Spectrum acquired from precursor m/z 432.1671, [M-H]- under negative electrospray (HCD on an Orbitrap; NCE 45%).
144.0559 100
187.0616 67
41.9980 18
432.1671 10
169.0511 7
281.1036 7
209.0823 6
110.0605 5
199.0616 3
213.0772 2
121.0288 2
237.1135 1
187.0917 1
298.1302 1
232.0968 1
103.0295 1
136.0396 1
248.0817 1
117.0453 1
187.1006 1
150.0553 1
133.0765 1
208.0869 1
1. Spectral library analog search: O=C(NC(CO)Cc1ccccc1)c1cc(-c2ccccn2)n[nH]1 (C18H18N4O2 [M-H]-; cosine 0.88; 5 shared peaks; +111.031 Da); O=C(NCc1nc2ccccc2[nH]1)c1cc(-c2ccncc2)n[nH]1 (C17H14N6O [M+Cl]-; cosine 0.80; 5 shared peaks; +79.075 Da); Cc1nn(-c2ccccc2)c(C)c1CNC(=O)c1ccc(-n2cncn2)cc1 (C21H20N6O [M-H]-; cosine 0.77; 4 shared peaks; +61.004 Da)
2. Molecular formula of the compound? C23H23N5O4
3. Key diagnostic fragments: 41.9980 = cyanate
4. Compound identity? N-[(2H-1,3-BENZODIOXOL-5-YL)METHYL]-1-[5-(PYRIDIN-4-YL)-1H-PYRAZOLE-3-CARBONYL]PIPERIDINE-3-CARBOXAMIDE
5. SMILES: O=C(NCc1ccc2c(c1)OCO2)C1CCCN(C(=O)c2cc(-c3ccncc3)n[nH]2)C1
